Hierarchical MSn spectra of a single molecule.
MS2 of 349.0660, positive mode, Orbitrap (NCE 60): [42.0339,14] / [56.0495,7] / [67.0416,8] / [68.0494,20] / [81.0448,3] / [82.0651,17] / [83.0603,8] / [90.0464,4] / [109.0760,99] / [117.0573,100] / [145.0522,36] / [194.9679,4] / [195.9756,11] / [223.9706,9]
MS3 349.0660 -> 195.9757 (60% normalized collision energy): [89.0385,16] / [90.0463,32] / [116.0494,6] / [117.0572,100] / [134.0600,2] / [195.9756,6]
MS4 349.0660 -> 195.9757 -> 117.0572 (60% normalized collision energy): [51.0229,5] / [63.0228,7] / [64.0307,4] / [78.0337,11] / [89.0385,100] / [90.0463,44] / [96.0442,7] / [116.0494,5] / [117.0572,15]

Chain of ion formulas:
C15H18BrN4O+ -(C7H11N3O)-> C8H7BrN+ -(Br)-> C8H7N+
ADDUCT: [M+H]+
FORMULA: C15H17BrN4O
SMILES: Cn1cc(CCNC(=O)c2cc(Br)cnc2C2CC2)cn1
